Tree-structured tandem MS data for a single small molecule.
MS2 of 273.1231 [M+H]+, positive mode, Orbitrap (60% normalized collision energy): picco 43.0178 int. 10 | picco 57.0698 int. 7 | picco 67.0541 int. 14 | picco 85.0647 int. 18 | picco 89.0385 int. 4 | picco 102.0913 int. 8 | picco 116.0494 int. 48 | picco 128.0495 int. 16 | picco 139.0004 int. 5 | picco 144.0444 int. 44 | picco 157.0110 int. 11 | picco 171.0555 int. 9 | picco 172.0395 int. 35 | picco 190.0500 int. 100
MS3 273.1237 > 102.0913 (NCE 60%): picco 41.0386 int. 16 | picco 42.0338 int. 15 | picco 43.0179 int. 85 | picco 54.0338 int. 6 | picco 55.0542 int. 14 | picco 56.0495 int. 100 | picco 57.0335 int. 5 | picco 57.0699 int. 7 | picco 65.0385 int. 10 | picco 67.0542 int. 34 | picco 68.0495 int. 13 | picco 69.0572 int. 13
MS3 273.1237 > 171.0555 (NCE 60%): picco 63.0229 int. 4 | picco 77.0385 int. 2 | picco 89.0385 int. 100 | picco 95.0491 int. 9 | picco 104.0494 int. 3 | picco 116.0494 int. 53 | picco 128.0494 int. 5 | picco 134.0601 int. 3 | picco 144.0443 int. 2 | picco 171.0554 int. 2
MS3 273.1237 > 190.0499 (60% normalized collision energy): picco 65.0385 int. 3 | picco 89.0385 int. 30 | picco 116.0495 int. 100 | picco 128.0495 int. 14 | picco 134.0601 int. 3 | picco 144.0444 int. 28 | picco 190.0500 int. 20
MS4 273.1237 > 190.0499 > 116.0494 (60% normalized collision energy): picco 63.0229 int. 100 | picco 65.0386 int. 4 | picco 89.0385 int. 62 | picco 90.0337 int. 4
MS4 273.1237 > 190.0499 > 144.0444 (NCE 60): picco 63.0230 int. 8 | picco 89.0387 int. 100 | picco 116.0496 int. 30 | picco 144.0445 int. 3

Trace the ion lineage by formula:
C15H17N2O3+ -(C10H5NO2)-> C5H12NO+
C15H17N2O3+ -(C5H10O2)-> C10H7N2O+
formula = C15H16N2O3
smiles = O=C(NCC1CCCO1)c1c[nH]c2ccccc2c1=O
